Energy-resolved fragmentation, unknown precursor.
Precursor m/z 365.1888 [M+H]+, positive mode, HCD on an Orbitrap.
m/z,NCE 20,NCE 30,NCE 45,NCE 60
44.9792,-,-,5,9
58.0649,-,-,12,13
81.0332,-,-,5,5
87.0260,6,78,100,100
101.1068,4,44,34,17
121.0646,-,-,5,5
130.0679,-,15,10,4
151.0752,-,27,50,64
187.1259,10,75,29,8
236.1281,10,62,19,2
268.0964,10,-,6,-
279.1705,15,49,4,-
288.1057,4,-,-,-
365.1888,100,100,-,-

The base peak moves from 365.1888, C19H29N2O3S+, at the lowest energy to 87.0260, C4H7S+, at the highest.
Formula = C19H28N2O3S
Smiles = COc1ccc(CC(=O)N2CCCN(C3CCSC3)CC2)cc1OC
